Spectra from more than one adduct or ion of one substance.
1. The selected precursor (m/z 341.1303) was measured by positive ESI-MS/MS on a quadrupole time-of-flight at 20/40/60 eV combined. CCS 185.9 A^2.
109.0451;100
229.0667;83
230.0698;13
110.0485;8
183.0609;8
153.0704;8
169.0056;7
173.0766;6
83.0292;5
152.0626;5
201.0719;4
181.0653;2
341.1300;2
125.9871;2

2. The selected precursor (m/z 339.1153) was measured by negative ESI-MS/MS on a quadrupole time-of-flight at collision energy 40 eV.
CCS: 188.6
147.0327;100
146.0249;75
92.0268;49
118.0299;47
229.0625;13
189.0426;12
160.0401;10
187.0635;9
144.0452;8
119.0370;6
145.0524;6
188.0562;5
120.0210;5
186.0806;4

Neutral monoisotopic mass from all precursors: 340.1230 from 341.1303 as [M+H]+, 340.1226 from 339.1153 as [M-H]-.
Question: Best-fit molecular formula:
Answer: C19H17FN2O3
Question: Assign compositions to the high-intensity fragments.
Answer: from the [M+H]+ precursor, 229.0667 C14H10FO2+, 183.0609 C13H8F+, 173.0766 C12H10F+, 153.0704 C12H9+, 109.0451 C7H6F+
Question: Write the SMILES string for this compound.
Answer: Cc1noc(C)c1NC(=O)c1cccc(OCc2ccc(F)cc2)c1
